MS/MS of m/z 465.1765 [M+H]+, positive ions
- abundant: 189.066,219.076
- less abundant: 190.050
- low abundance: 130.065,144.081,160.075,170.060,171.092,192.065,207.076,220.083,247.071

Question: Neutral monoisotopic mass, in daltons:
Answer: 464.1696
Question: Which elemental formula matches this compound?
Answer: C24H24N4O6
Question: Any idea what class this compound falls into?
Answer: Organic acids and derivatives > Carboxylic acids and derivatives
Question: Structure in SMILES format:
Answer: COC(=O)C(Cc1c[nH]c2ccccc12)NC(=O)Cn1cnc2cc(OC)c(OC)cc2c1=O
Question: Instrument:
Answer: Orbitrap ID-X
Question: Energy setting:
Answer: 60% (normalized)
